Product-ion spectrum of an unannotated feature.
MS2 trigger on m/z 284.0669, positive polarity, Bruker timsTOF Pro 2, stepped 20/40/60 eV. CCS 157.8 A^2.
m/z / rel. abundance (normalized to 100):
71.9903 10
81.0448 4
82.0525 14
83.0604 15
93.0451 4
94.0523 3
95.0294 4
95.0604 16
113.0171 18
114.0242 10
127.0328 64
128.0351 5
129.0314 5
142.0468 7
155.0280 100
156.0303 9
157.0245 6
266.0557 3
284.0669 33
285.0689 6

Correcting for [M+H]+, the parent compound comes out at 284.0669 - 1.0073 = 283.0596 Da.
formula_candidates=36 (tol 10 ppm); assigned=C12H11F2N3OS; error=+1.9 ppm; rdbe=8
With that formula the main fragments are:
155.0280 C6H7N2OS+, loss of C6H5F2N
127.0328 C5H7N2S+, loss of C7H5F2NO
113.0171 C4H5N2S+, loss of C8H7F2NO
83.0604 C4H7N2+, loss of C8H5F2NOS
82.0525 C4H6N2+, loss of C8H6F2NOS
Pieces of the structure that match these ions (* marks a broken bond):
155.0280 *C(=O)CSc1nccn1C
127.0328 *CSc1nccn1C
113.0171 *Sc1nccn1C
83.0604 *c1nccn1C
Note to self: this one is Cn1ccnc1SCC(=O)Nc1c(F)cccc1F, C12H11F2N3OS.
